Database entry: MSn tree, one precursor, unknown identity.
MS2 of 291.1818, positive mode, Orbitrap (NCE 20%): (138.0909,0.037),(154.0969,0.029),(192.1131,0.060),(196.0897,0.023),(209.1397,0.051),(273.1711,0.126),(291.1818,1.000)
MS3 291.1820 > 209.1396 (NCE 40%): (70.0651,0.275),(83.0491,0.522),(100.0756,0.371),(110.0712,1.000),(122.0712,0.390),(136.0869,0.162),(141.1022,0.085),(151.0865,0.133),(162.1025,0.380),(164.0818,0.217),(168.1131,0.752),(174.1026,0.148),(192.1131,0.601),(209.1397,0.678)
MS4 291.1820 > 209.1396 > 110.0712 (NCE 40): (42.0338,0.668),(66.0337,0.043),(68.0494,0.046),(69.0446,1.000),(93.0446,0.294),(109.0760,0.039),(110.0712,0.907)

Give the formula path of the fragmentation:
C15H23N4O2+ -(C5H6O)-> C10H17N4O+ -(C5H9NO)-> C5H8N3+
{"adduct": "[M+H]+", "formula": "C15H22N4O2", "smiles": "Cc1nccc(NC2COCCC2NC(=O)C2CC2C)n1"}
